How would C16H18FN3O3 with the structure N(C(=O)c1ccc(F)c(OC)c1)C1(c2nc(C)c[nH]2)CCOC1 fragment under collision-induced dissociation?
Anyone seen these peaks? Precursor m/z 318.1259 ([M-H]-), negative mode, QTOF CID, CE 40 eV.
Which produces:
{"mz": [121.0766,168.0466,149.0716,125.0400,147.0556,110.0175,120.0685,119.0606,81.0461],
 "h": [100,83,52,10,9,7,5,4,3]}
